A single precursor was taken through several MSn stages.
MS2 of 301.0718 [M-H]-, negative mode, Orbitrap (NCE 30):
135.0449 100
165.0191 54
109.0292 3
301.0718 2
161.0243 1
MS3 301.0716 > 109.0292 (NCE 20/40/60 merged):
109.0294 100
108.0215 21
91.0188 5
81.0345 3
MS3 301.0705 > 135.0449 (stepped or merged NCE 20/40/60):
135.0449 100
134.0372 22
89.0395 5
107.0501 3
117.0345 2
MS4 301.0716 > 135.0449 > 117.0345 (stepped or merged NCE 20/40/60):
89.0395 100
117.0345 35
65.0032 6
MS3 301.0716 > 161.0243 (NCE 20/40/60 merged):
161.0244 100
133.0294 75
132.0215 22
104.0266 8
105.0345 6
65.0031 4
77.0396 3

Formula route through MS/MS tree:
C16H13O6- -(C10H8O4)-> C6H5O2-
C16H13O6- -(C8H6O4)-> C8H7O2- -(H2O)-> C8H5O-
C16H13O6- -(C7H8O3)-> C9H5O3-
{"formula": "C16H14O6", "np_class": "Shikimates and Phenylpropanoids > Flavonoids > Flavanones", "smiles": "COc1cc(O)c2c(c1)OC(c1cc(O)cc(O)c1)CC2=O", "name": "Blumeatin", "reported_from": "Vitex agnus-castus, Dodonaea viscosa"}
